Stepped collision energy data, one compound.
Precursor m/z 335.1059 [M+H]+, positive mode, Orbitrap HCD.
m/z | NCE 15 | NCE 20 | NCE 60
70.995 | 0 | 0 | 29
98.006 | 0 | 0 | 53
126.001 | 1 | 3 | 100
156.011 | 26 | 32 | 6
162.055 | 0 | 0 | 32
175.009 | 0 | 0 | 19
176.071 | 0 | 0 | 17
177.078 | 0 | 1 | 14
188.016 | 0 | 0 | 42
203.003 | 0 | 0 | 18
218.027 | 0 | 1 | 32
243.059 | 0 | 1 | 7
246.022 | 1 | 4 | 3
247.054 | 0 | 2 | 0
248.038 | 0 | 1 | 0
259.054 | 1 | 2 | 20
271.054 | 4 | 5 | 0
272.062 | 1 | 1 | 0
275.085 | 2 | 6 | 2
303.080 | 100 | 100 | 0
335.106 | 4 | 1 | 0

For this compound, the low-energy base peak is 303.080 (C15H15N2O3S+) and the high-energy base peak is 126.001 (C5H4NOS+).
What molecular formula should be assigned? C16H18N2O4S. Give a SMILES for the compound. COCc1ncsc1C(=O)N1CC(C)Oc2ccc(OC)cc21.
